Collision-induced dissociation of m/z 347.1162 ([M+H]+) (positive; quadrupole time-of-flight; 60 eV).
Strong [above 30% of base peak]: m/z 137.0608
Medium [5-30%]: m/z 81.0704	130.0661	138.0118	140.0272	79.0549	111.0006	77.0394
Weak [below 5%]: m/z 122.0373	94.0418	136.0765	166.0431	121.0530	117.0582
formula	C18H19ClN2O3
smiles	CCc1oc(C(=O)NC2CCN(c3ccccc3Cl)C2=O)cc1C
